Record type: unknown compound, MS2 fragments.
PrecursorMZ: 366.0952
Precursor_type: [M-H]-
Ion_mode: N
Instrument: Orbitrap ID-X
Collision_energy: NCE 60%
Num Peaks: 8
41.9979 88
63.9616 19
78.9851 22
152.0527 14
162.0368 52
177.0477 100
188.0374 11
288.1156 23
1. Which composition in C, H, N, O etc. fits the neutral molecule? C16H21N3O3S2
2. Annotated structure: Cc1cc(C)c2sc(NC(=O)C3CCCCN3S(C)(=O)=O)nc2c1
